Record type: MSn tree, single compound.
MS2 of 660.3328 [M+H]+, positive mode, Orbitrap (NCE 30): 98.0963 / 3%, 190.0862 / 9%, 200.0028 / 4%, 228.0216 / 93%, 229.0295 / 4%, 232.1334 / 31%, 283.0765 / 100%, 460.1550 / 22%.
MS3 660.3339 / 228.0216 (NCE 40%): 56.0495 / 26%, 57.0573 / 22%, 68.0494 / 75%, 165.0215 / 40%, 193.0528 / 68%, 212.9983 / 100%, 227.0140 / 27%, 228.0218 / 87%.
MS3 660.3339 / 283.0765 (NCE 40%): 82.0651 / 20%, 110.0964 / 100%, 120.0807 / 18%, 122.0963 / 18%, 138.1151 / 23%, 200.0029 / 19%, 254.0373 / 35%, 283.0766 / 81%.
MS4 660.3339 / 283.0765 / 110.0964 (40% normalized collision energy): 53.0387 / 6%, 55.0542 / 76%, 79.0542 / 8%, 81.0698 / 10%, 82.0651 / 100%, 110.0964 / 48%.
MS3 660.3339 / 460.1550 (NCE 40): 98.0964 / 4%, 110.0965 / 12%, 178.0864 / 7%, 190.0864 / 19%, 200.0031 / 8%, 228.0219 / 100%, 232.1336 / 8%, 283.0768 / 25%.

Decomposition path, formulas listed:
C36H52Cl2N3O4+, minus C22H35NO4 gives C14H17Cl2N2+, minus C7H5Cl2N gives C7H12N+
C36H52Cl2N3O4+, minus C12H24O2 gives C24H28Cl2N3O2+
FORMULA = C36H51Cl2N3O4
NAME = Aripiprazole lauroxil
SMILES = CCCCCCCCCCCC(=O)OCN1C(=O)CCc2ccc(OCCCCN3CCN(c4cccc(Cl)c4Cl)CC3)cc21
